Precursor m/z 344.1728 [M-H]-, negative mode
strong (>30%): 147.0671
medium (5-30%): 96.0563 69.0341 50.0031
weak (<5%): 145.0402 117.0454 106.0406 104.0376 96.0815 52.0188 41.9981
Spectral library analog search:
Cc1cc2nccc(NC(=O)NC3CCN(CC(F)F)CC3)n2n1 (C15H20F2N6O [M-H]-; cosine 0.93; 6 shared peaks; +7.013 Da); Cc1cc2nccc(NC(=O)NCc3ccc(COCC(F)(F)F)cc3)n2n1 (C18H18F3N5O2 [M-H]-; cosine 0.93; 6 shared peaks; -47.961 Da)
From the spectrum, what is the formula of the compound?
C17H23N5O3
Substructures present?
urea; morpholine; pyrazole; pyrimidine
Structure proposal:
Cc1cc2nccc(NC(=O)N3CC(C)OC4(CCOCC4)C3)n2n1
Instrument:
Orbitrap ID-X
Collision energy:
NCE 60
